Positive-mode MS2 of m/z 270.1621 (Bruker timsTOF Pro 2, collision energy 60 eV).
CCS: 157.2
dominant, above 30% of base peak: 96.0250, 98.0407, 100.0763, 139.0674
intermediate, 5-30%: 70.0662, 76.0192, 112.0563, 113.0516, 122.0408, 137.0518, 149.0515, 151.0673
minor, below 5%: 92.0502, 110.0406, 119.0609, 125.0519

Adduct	[M+H]+
Precursor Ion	C13H21FN3O2+
Fragments	151.0673 C8H8FN2+; 139.0674 C7H8FN2+; 137.0518 C7H6FN2+; 122.0408 C7H5FN+; 113.0516 C5H6FN2+; 100.0763 C5H10NO+; 98.0407 C5H5FN+; 96.0250 C5H3FN+
Diagnostic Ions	100.0763 = methylene-morpholinium
Formula	C13H20FN3O2
Rdbe	5
Groups	alcohol, tertiary amine, aniline nitrogen, pyridine, morpholine, aryl fluoride
Smiles	CN(CC(O)CN1CCOCC1)c1ccc(F)cn1
